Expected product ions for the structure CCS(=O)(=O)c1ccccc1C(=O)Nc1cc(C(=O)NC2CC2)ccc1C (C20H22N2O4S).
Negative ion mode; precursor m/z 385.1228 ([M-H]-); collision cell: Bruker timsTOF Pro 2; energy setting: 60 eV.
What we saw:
63.9624 0.19, 77.0395 0.32, 93.0014 0.33, 103.0554 1.00, 133.0773 0.23, 141.0019 0.29, 189.1041 0.57, 195.0125 0.92
